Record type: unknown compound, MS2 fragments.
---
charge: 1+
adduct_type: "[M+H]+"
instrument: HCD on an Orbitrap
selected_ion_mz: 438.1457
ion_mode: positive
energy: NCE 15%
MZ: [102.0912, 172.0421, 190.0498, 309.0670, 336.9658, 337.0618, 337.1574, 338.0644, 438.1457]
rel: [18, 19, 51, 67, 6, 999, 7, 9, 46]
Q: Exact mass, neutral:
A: 437.1387
Q: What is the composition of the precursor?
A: C23H21FN3O5+
Q: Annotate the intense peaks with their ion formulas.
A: 337.0618 C18H10FN2O4+; 309.0670 C17H10FN2O3+
Q: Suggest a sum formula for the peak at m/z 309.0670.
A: C17H10FN2O3+
Q: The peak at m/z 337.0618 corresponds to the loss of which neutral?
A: C5H11NO
Q: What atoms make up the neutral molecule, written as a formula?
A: C23H20FN3O5
Q: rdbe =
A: 15
Q: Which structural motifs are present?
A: amide; benzene ring; furan; pyrimidine; aryl fluoride
Q: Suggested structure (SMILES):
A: O=C(Cn1c(=O)n(-c2ccc(F)cc2)c(=O)c2oc3ccccc3c21)NCC1CCCO1
